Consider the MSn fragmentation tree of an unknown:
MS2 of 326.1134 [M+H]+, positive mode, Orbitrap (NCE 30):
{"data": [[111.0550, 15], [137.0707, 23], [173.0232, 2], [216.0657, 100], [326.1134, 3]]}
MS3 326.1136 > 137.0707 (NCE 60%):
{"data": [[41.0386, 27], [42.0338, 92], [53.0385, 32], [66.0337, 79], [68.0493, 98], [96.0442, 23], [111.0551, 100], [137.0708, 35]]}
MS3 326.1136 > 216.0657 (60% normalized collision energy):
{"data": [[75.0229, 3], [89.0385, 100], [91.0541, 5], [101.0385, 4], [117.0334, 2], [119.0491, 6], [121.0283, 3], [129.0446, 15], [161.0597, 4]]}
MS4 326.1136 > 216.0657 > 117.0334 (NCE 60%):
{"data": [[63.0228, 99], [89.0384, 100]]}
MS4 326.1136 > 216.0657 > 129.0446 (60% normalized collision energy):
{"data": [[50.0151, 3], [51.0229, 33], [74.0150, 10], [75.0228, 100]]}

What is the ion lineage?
C17H16N3O4+ -(C10H7NO3)-> C7H9N2O+
C17H16N3O4+ -(C5H6N2O)-> C12H10NO3+ -(C4H5NO2)-> C8H5O+
Q: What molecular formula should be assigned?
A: C17H15N3O4
Q: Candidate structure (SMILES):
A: Cc1ccc(=O)n(CCNC(=O)c2cc(=O)c3ccccc3o2)n1
